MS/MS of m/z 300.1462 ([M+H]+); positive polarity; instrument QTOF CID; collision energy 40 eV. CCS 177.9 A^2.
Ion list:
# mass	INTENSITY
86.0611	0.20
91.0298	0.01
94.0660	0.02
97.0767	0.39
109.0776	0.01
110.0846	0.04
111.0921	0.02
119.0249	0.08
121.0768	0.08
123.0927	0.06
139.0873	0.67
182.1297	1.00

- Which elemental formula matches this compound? C15H17N5O2
- What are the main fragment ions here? 182.1297 C9H16N3O+; 139.0873 C7H11N2O+; 121.0768 C7H9N2+; 97.0767 C5H9N2+; 86.0611 C4H8NO+
- Compute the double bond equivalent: 10
- Any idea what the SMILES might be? Cc1n[nH]c(C)c1C1COCCN1C(=O)c1ccc(C#N)[nH]1
- Which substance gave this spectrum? 5-[3-(3,5-dimethyl-1H-pyrazol-4-yl)morpholine-4-carbonyl]-1H-pyrrole-2-carbonitrile
